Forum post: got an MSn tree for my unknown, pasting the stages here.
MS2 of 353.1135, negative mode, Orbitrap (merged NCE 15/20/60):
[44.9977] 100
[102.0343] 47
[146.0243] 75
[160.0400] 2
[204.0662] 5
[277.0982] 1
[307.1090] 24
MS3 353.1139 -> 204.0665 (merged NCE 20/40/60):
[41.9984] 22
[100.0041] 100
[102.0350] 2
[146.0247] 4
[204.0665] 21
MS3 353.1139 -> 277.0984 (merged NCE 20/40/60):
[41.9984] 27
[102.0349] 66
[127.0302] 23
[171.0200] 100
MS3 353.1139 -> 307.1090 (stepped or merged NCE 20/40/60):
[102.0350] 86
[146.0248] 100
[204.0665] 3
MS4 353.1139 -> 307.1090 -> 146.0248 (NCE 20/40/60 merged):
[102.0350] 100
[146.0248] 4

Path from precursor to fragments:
C19H17N2O5- -(C8H7NO2)-> C11H10NO3-
C19H17N2O5- -(CH2O2)-> C18H15N2O3- -(C10H11NO)-> C8H4NO2-
adduct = [M+HCOO]-
formula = C18H16N2O3
smiles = C(=O)(COC(=O)c1cccc(C#N)c1)NCCc1ccccc1
name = 2-oxo-2-(phenethylamino)ethyl 3-cyanobenzoate
